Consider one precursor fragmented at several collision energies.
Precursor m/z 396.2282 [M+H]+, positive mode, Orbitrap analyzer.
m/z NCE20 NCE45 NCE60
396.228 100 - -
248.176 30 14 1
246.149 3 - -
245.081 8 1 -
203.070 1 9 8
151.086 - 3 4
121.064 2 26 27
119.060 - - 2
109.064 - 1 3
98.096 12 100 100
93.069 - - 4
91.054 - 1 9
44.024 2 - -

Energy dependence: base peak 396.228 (C23H30N3O3+) at low CE -> 98.096 (C6H12N+) at high CE.
FRAGMENTS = 248.176 C14H22N3O+, 121.064 C8H9O+, 98.096 C6H12N+
FORMULA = C23H29N3O3
SMILES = O=C(Cc1ccccc1OC)N1CCC(Cn2nc3c(cc2=O)CCCC3)CC1
